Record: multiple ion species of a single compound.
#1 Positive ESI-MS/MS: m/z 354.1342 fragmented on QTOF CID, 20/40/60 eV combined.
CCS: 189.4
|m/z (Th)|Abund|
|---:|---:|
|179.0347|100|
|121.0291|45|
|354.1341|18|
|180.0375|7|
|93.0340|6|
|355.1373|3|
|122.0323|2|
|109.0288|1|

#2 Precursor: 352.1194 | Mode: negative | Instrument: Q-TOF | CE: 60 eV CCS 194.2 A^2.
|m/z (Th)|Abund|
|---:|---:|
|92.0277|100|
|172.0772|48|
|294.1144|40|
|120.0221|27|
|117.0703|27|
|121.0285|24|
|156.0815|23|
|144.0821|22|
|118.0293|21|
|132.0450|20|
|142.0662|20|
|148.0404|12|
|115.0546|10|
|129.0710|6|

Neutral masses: 353.1269 from 354.1342 as [M+H]+, 353.1267 from 352.1194 as [M-H]-.
1. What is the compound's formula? C20H19NO5
2. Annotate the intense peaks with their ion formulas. from the [M-H]- precursor, 294.1144 C18H16NO3-, 172.0772 C11H10NO-, 120.0221 C7H4O2-, 117.0703 C9H9-, 92.0277 C6H4O-
3. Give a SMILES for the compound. c12ccccc1C1(CCN(C(=O)c3ccc(OCC(=O)O)cc3)C1)OC2
4. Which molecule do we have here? 2-[4-({3H-spiro[2-benzofuran-1,3'-pyrrolidin]-1'-yl}carbonyl)phenoxy]acetic acid
